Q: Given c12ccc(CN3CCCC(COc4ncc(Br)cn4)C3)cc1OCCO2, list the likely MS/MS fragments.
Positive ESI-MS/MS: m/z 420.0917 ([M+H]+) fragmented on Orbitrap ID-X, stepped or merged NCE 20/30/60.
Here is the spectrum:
|mass|Int.|
|---:|---:|
|93.0694|2|
|98.0959|5|
|121.0643|5|
|123.0435|4|
|149.0592|100|
|420.0914|14|
